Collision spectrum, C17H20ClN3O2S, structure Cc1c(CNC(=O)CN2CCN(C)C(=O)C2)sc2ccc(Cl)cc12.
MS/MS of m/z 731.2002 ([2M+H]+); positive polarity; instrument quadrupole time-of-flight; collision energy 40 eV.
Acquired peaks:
127.087 28 C6H11N2O+
170.095 4
172.103 4
172.111 8
184.107 27 C8H14N3O2+
184.113 4
195.003 100 C10H8ClS+
CCS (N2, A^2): 249.6
